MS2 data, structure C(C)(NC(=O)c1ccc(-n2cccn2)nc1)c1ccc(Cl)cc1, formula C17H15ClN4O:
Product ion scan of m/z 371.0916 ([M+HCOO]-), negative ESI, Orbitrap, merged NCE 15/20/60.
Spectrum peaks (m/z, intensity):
67.030;41%, 117.045;10%, 144.056;28%, 325.085;100%
